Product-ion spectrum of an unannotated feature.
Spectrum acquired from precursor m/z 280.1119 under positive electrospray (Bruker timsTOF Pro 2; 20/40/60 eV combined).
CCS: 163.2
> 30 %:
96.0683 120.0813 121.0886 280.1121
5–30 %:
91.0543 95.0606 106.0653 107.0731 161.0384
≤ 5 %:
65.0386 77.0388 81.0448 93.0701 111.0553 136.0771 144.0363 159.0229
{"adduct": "[M+H]+", "formula": "C13H17N3O2S", "smiles": "Cc1cccc(N(C)S(=O)(=O)c2c(C)n[nH]c2C)c1"}
